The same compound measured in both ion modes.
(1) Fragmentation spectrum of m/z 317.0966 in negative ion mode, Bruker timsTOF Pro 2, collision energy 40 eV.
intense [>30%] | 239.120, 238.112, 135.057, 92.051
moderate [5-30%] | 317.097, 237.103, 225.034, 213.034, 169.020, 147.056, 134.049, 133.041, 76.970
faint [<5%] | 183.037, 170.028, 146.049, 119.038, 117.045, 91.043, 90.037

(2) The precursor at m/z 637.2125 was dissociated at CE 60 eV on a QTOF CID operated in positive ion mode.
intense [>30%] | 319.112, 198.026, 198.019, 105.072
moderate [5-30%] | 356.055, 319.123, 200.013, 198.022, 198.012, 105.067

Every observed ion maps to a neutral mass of 318.1039 from 317.0966 as [M-H]-, 318.1026 from 637.2125 as [2M+H]+.
Which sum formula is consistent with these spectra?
C16H18N2O3S
Fragmentation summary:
from the [M-H]- precursor, 239.120 C15H15N2O-; 238.112 C15H14N2O-; 169.020 C7H7NO2S-; 135.057 C7H7N2O-; 92.051 C6H6N-
State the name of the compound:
4-methanesulfonamido-N-(2-phenylethyl)benzamide
Annotated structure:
CS(=O)(=O)Nc1ccc(C(=O)NCCc2ccccc2)cc1
